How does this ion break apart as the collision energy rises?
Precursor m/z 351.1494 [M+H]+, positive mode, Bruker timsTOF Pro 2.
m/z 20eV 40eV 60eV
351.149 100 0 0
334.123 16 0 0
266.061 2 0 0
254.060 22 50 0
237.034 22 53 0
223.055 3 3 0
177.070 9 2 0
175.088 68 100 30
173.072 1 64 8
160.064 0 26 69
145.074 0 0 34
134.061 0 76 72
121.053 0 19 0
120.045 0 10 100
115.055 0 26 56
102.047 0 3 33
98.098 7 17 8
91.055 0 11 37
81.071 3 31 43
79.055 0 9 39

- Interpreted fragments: 334.123 C16H20N3O3S+, 254.060 C10H12N3O3S+, 237.034 C10H9N2O3S+, 175.088 C10H11N2O+, 173.072 C10H9N2O+, 160.064 C9H8N2O+, 98.098 C6H12N+, 91.055 C7H7+
- Molecular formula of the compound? C16H22N4O3S
- Best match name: N-[2-(aminomethyl)cyclopentyl]-1-(2-methoxyphenyl)-1H-pyrazole-4-sulfonamide
- What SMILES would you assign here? COc1ccccc1-n1cc(S(=O)(=O)NC2CCCC2CN)cn1
